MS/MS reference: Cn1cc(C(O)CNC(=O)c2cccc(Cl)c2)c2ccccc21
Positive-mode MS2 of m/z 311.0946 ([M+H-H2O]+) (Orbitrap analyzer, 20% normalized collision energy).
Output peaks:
311.094 999
138.994 748
172.099 261
174.091 180
